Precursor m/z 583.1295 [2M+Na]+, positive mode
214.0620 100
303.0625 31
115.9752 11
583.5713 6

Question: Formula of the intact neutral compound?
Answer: C13H16N2OS2
Question: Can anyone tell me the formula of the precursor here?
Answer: C26H32N4NaO2S4+
Question: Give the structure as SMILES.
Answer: Cc1ccc(C(=O)NCCc2csc(CC)n2)s1
Question: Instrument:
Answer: Bruker timsTOF Pro 2
Question: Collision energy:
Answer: 60 eV
Question: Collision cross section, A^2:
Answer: 234.2
